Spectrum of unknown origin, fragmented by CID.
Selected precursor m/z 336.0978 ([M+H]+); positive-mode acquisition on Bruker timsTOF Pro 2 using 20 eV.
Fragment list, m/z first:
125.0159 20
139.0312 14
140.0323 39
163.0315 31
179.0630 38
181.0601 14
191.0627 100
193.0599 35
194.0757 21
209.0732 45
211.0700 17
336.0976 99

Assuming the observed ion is [M+H]+, M is 336.0978 - 1.0073 = 335.0905 Da.
81 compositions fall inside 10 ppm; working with C15H17ClF3NO2 (+1.6 ppm; RDBE 6).
Interpreting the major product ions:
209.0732 C12H14ClO+, loss of C3H4F3NO
191.0627 C12H12Cl+, loss of C3H6F3NO2
140.0323 C4H5F3NO+, loss of C11H13ClO
139.0312 C8H8Cl+, loss of C7H10F3NO2
Fragment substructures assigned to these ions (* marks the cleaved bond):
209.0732 *CC1(c2ccccc2Cl)CCOCC1
140.0323 *CNC(=O)CC(F)(F)F
Taken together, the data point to O=C(CC(F)(F)F)NCC1(c2ccccc2Cl)CCOCC1 (C15H17ClF3NO2).
